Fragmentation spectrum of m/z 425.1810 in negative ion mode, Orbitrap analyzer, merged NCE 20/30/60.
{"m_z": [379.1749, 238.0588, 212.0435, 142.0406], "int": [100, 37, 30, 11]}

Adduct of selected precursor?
[M+HCOO]-
Molecular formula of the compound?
C19H23F3N4O
Fragment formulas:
379.1749 C19H22F3N4O-, 238.0588 C11H7F3N3-, 212.0435 C9H5F3N3-, 142.0406 C8H4N3-
Structure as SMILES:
FC(F)(F)c1nc(NC2CCN(CC3CCCO3)CC2)c2ccccc2n1
